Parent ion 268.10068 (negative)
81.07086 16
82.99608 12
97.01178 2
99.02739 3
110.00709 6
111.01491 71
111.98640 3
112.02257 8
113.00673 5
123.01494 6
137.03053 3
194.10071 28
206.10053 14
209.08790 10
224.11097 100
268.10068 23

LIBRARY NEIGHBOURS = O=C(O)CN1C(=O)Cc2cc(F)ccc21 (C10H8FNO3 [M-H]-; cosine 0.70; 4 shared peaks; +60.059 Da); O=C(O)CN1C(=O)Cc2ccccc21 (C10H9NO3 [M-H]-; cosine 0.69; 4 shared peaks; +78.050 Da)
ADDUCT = [M-H]-
FORMULA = C13H19NO3S
PRECURSOR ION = C13H18NO3S-
SMILES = O=C(O)c1sccc1CN1CCCCCC1CO
INSTRUMENT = Orbitrap ID-X, MSn scans merged into one pseudo-MS2
COLLISION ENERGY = stepped or merged NCE 15/20/40/60
